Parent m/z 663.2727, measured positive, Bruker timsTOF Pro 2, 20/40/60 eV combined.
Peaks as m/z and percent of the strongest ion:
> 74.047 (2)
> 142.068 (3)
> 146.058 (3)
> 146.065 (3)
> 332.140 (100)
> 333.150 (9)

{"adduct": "[2M+H]+", "formula": "C20H17N3O2", "name": "2-oxo-N-[(quinolin-4-yl)methyl]-1,2,3,4-tetrahydroquinoline-4-carboxamide", "smiles": "c1cccc2nccc(CNC(=O)C3CC(=O)Nc4ccccc43)c12"}
